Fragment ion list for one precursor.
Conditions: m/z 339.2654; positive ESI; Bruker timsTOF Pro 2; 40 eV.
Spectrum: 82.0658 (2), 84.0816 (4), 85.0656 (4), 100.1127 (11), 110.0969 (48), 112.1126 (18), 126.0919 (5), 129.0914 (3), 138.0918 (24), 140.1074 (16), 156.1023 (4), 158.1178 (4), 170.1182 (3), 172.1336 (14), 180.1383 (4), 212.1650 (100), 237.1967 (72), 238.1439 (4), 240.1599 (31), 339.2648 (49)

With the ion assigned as [M+H]+, the free molecule has mass 339.2654 - 1.0073 = 338.2581.
Within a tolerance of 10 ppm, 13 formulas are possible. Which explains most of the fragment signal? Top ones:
C12H34N8OS +1.5 ppm, 47%
C19H34N2O3 +3.5 ppm, 100%
C13H35N6O2P +6.5 ppm, 44%
best_formula=C19H34N2O3 ppm_error=+3.5 rdbe=4
Peak-by-peak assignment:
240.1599 C13H22NO3+, loss of C6H13N
237.1967 C14H25N2O+, loss of C5H10O2
212.1650 C12H22NO2+, loss of C7H13NO
172.1336 C9H18NO2+, loss of C10H17NO
140.1074 C8H14NO+, loss of C11H21NO2
138.0918 C8H12NO+, loss of C11H23NO2
112.1126 C7H14N+, loss of C12H21NO3
110.0969 C7H12N+, loss of C12H23NO3
100.1127 C6H14N+, loss of C13H21NO3
The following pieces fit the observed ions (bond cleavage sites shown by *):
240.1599 *C(=O)C1CCCN(CCOCC2CCCO2)C1
237.1967 *CCN1CCCC(C(=O)N2CCCCCC2)C1
212.1650 *C1CCCN(CCOCC2CCCO2)C1
112.1126 *CCN1CCCC(*)C1
So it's O=C(C1CCCN(CCOCC2CCCO2)C1)N1CCCCCC1, which fits C19H34N2O3.
